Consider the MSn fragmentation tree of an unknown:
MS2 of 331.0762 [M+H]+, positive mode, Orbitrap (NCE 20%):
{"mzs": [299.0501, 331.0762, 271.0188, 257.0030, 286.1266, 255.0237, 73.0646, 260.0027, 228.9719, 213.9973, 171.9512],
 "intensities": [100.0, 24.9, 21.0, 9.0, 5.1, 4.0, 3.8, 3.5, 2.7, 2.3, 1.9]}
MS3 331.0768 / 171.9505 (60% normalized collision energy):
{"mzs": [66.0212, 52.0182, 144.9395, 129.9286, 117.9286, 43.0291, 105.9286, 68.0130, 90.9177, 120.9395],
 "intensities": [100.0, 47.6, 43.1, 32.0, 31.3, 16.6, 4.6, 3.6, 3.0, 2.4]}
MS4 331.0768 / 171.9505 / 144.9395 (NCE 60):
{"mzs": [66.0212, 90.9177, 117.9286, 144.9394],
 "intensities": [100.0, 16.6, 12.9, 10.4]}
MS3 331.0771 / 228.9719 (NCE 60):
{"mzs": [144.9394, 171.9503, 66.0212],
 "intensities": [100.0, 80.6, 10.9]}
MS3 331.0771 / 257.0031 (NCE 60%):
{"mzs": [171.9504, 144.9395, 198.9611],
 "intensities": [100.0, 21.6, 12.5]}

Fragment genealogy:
C12H20BrN4O2+, minus C8H17NO2 gives C4H3BrN3+, minus CHN gives C3H2BrN2+
C12H20BrN4O2+, minus C6H14O gives C6H6BrN4O+
C12H20BrN4O2+, minus C4H10O gives C8H10BrN4O+
Question: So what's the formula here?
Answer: C12H19BrN4O2
Question: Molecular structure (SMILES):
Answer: COCCCNC(=O)c1nc(NC(C)C)ncc1Br
